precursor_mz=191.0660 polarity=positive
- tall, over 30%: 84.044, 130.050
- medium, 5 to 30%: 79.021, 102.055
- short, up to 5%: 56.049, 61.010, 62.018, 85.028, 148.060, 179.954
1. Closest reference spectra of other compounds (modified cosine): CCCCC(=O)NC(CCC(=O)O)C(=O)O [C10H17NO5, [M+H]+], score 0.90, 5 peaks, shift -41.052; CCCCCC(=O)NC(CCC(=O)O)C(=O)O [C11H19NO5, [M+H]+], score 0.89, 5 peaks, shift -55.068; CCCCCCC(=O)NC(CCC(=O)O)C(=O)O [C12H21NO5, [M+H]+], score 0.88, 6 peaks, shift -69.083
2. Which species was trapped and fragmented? [M+H]+
3. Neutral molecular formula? C6H10N2O5
4. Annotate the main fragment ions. 130.050 C5H8NO3+; 102.055 C4H8NO2+; 84.044 C4H6NO+
5. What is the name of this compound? Carglumic acid
6. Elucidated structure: NC(=O)NC(CCC(=O)O)C(=O)O
7. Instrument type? Orbitrap ID-X
8. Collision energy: NCE 30
